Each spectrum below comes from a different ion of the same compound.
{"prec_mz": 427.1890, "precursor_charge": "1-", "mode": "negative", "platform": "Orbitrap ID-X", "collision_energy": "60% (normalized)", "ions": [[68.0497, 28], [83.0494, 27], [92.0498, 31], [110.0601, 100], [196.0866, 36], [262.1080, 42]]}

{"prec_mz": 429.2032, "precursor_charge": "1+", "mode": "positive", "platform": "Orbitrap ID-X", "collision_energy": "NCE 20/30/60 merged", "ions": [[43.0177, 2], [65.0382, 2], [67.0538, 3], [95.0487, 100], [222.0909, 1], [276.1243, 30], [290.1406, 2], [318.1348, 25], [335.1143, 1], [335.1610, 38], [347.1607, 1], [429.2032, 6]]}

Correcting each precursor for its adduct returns 428.1963 from 427.1890 as [M-H]-; 428.1959 from 429.2032 as [M+H]+.
{"formula": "C24H24N6O2", "smiles": "Cc1ccc(CNC(=O)CCc2nnc3c4cc(-c5ccc(C)c(C)c5)nn4ccn23)o1"}
